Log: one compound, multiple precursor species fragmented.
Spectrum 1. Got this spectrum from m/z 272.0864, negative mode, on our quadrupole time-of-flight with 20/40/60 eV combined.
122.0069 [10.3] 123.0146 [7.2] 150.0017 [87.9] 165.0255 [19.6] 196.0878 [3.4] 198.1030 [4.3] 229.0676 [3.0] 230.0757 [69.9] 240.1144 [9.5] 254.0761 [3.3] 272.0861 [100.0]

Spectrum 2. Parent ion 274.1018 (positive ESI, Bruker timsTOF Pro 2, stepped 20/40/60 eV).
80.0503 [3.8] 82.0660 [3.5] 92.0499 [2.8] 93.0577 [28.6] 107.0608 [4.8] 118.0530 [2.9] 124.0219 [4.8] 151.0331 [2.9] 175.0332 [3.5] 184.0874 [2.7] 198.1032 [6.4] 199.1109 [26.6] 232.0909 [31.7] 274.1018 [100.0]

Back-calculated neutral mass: 273.0937 from 272.0864 as [M-H]-, 273.0945 from 274.1018 as [M+H]+.
- Elemental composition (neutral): C14H15N3OS
- What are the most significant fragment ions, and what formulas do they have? from the [M-H]- precursor, 230.0757 C12H12N3S-; 165.0255 C8H7NOS-; 150.0017 C7H4NOS-; 123.0146 C6H5NS-; 122.0069 C6H4NS-
- Which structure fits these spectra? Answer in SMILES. CC(=O)Nc1ccc(Sc2nc(C)cc(C)n2)cc1
